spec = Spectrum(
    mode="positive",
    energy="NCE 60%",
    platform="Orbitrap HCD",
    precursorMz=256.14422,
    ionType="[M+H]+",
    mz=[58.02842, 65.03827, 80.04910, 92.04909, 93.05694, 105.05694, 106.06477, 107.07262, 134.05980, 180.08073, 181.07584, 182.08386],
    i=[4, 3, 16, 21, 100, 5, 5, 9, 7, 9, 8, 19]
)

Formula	C15H17N3O
Smiles	CNC(=O)c1ccc(C)c(NCc2ccncc2)c1
